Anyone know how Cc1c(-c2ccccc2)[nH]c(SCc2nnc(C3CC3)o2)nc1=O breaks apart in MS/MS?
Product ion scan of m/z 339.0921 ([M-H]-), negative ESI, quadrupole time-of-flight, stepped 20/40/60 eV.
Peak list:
mz = [95.9792, 109.0411, 169.0411, 183.0564, 215.0284, 217.0441, 228.0368, 229.0436, 254.0402, 255.0475, 339.0925]
intensity = [2, 4, 3, 56, 3, 15, 19, 12, 3, 100, 70]
annotation = ["C3N2S-", "C5H5N2O-", "C10H5N2O-", "C11H7N2O-", "C11H7N2OS-", "C11H9N2OS-", "", "C12H9N2OS-", "", "", "C17H15N4O2S-"]
CCS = 185.0
